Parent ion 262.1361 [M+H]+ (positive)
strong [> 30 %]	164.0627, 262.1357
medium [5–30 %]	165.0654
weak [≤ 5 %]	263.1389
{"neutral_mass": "261.1277", "candidate_formulas": "C16H20ClN (+1.5 ppm), C12H21FNO2P (-2.2 ppm), C14H16FN3O (+4.1 ppm), C17H15N3 (+8.5 ppm); 11 CHNOPSFCl formulas within 10 ppm", "formula": "C14H16FN3O", "fragments": "164.0627 C8H7FN3+", "rdbe": "8", "smiles": "OCC1(Nc2ncnc3cccc(F)c23)CCCC1", "instrument": "Bruker timsTOF Pro 2", "collision_energy": "20 eV"}
